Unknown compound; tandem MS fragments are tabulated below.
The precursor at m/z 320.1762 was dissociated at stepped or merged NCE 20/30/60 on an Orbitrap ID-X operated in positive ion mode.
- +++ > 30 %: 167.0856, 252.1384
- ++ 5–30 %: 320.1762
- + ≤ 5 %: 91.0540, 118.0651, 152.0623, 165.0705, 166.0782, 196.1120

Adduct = [M+H]+
Formula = C20H21N3O
Smiles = O=C(NCCCn1ccnc1)C(c1ccccc1)c1ccccc1
